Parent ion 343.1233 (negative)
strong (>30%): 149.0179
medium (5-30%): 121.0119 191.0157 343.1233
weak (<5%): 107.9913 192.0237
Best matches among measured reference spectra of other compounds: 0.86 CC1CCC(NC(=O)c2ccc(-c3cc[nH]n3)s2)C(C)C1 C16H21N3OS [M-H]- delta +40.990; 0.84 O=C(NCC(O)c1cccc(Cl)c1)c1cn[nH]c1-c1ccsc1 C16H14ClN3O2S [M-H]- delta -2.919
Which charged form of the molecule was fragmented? [M-H]-
Molecular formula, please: C17H20N4O2S
Elemental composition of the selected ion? C17H19N4O2S-
Identify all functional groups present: amide, piperidine, thiophene, pyrazole
Propose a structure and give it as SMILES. O=C(NC1CCN(C(=O)C2CC2)CC1)c1c[nH]nc1-c1ccsc1
Instrument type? Bruker timsTOF Pro 2
Energy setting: 40 eV
Collision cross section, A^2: 201.9
